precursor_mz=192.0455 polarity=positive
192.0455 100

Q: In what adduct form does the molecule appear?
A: [M+H]+
Q: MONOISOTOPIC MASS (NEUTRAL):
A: 191.0383
Q: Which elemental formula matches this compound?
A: C10H6FNO2
Q: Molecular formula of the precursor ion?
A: C10H7FNO2+
Q: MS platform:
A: Orbitrap ID-X
Q: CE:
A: NCE 20%
